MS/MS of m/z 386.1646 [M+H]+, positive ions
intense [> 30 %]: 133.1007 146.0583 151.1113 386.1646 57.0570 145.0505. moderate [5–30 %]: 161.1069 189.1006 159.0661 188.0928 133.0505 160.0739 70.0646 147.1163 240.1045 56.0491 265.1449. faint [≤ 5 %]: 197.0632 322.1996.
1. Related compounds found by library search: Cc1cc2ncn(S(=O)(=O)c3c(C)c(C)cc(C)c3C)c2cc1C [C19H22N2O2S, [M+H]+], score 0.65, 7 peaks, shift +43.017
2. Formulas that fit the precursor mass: C13H22F3N5O5 (+0.1 ppm), C19H23N5O2S (+0.2 ppm), C15H26ClF2N3O4 (-1.7 ppm), C17H30Cl2FNO3 (-3.5 ppm); 40 CHNOPSFCl formulas within 5 ppm
3. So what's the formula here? C19H23N5O2S
4. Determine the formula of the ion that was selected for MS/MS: C19H24N5O2S+
5. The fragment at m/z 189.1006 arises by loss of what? C10H13O2S
6. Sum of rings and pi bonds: 11
7. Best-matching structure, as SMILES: c1(C)cc(C)c(C)c(S(=O)(=O)N(C)C2CN(c3nccnc3C#N)C2)c1C
8. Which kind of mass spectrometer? Orbitrap ID-X
9. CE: NCE 30
